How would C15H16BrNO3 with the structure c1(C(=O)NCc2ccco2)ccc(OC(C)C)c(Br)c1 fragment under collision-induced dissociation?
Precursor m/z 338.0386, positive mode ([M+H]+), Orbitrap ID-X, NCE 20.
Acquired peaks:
<peaks>
81.033|34 (C5H5O+);
198.939|29 (C7H4BrO2+);
240.986|100 (C10H10BrO2+)
</peaks>
